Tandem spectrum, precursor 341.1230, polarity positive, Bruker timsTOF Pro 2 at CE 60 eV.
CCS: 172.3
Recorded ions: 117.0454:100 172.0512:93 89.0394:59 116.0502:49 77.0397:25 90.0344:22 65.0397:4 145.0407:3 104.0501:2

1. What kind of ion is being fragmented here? [M+H]+
2. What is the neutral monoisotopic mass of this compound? 340.1147
3. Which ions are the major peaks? 89.0394 C4H6FO+
4. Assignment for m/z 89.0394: C4H6FO+
5. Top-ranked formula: C15H15F3N4O2
6. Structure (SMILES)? CC1OCCN(C(=O)c2cnn(-c3ccccc3)n2)C1C(F)(F)F
7. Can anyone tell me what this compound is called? rac-(2R,3R)-2-methyl-4-(2-phenyl-2H-1,2,3-triazole-4-carbonyl)-3-(trifluoromethyl)morpholine
